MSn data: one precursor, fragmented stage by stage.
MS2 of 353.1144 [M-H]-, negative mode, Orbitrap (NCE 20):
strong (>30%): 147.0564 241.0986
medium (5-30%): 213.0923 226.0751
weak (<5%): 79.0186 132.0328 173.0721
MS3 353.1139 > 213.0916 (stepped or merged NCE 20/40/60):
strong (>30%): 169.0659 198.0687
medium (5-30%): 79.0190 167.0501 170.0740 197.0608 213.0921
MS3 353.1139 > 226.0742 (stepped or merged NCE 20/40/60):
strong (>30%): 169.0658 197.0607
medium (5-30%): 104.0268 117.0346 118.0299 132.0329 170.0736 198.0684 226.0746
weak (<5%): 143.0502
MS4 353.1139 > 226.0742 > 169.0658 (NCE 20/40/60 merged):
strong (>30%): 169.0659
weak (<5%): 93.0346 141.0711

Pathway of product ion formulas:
C19H17N2O5- -(C5H4N2O3)-> C14H13O2-
C19H17N2O5- -(C6H7O3)-> C13H10N2O2-
FORMULA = C19H18N2O5
SMILES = COc1ccc(C2=NN(C(=O)C3CC3C(=O)O)C(c3ccco3)C2)cc1
